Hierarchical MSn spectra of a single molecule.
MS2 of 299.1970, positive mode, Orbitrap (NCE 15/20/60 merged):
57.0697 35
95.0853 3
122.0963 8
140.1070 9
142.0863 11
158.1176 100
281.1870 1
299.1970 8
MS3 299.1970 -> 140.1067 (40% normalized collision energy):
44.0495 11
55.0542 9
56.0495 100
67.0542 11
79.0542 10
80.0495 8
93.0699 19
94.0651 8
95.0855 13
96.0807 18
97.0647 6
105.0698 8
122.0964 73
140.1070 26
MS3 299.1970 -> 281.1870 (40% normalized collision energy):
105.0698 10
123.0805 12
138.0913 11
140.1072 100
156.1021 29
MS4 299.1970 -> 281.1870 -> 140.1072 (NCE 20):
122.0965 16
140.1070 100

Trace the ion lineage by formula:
C15H27N2O4+ -(C7H13NO3)-> C8H14NO+
C15H27N2O4+ -(H2O)-> C15H25N2O3+ -(C7H11NO2)-> C8H14NO+
Precursor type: [M+H]+
Candidate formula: C15H26N2O4
Proposed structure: CC(C)(C)C(=O)NCC(=O)N1CCC(CCC(=O)O)CC1
